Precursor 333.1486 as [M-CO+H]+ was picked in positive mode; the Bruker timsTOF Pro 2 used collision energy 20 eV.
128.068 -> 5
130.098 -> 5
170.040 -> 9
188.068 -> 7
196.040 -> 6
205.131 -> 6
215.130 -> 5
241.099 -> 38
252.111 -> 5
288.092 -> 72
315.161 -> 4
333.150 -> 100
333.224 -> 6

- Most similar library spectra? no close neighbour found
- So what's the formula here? C18H21ClN4O2
- Peak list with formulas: 288.092 C15H15ClN3O+; 241.099 C11H16ClN3O+; 196.040 C9H9ClN2O+
- Report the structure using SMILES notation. COc1ccccc1N1CCC(Nc2ncc(C(N)=O)cc2Cl)CC1
